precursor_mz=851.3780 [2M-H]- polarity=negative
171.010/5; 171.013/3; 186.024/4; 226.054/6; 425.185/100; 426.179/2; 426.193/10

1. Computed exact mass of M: 426.1937
2. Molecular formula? C19H30N4O5S
3. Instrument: Bruker timsTOF Pro 2
4. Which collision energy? 60 eV
5. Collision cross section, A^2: 277.0
